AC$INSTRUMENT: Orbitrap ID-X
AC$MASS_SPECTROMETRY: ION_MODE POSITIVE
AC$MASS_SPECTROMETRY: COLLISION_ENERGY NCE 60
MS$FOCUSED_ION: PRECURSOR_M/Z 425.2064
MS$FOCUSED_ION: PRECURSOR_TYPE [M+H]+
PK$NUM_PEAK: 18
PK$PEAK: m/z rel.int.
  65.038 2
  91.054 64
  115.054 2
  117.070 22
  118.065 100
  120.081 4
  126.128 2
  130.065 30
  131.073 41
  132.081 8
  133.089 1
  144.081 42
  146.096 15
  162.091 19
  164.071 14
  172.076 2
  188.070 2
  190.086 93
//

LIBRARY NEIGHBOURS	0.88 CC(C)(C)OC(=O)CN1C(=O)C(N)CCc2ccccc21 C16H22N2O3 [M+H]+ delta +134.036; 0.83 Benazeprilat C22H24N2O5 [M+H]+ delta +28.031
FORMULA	C24H28N2O5
SMILES	C1CC(NC(CCc2ccccc2)C(=O)OCC)C(=O)N(CC(=O)O)c2ccccc21
NAME	benazepril
